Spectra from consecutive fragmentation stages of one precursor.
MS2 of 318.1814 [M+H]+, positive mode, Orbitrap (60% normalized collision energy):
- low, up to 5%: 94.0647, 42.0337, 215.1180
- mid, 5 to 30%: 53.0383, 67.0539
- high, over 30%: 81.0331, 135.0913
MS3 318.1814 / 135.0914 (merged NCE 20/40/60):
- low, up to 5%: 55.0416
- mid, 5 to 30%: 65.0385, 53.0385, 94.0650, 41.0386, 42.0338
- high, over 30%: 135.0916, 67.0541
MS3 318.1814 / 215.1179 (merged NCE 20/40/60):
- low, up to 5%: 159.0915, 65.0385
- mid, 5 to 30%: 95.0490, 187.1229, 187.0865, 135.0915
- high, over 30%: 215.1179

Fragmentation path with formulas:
C17H24N3O3+, minus C9H13NO3 gives C8H11N2+
C17H24N3O3+, minus C4H9NO2 gives C13H15N2O+
Formula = C17H23N3O3
Smiles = CCOCC(=O)N(Cc1ccco1)Cc1nn(C)c2c1CCC2
